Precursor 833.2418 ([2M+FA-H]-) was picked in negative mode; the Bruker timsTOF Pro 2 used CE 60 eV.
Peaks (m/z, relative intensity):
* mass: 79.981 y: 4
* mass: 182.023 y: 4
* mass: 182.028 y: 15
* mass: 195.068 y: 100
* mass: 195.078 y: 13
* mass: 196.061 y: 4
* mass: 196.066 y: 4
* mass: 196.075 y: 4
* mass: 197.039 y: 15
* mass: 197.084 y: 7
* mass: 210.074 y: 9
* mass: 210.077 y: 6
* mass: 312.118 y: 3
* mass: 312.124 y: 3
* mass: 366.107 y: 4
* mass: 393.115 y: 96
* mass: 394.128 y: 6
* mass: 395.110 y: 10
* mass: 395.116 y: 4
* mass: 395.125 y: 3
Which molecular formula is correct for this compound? C19H18N6O2S
Detected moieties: sulfonamide; benzene ring
Assigned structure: n1nc2ccc(NCc3ccc(S(N)(=O)=O)cc3C)nn2c1-c1ccccc1
